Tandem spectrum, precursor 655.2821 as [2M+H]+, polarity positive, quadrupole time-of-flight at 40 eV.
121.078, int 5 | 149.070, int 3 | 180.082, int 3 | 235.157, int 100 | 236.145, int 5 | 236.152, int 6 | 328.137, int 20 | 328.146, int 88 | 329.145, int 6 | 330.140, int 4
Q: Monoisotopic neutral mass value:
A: 327.1365
Q: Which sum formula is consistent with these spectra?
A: C13H21N5O3S
Q: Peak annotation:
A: 235.157 C12H19N4O+; 121.078 C7H9N2+
Q: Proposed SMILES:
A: CNS(=O)(=O)N1CCN(C(=O)C2CCc3cn[nH]c3C2)CC1
Q: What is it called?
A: N-methyl-4-(4,5,6,7-tetrahydro-1H-indazole-6-carbonyl)piperazine-1-sulfonamide
